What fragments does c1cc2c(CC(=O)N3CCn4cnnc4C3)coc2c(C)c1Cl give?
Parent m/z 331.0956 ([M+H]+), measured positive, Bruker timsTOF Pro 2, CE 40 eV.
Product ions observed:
high [over 30%]:
179.027, 125.083
mid [5 to 30%]:
82.040, 207.022, 70.040, 151.062, 151.032, 331.096, 115.054
low [up to 5%]:
116.062
